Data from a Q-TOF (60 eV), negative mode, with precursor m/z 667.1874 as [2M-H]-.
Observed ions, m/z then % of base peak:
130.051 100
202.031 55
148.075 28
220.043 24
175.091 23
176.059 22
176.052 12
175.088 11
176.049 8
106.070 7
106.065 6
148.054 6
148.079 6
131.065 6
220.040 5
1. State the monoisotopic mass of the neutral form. 334.0965
2. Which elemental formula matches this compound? C16H15FN2O5
3. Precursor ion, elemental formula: C32H29F2N4O10-
4. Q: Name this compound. 4-{2-[2-(4-fluorophenyl)-1,3-oxazol-4-yl]acetyl}morpholine-3-carboxylic acid
5. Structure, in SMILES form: O=C(O)C1COCCN1C(=O)Cc1coc(-c2ccc(F)cc2)n1
